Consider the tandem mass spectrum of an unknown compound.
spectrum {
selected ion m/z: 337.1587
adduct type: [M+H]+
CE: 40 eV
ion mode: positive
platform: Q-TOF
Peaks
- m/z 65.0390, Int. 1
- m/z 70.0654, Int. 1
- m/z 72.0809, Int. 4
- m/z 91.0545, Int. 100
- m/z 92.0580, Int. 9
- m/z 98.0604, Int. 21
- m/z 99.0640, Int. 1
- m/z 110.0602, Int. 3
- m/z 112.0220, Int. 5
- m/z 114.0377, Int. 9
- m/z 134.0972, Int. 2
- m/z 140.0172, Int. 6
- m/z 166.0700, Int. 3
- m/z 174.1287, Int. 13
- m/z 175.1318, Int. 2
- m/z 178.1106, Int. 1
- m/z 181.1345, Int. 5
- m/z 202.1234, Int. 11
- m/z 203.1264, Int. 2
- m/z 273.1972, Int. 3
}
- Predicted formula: C17H24N2O3S
- SMILES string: O=C(C1CCCN(S(=O)(=O)Cc2ccccc2)C1)N1CCCC1
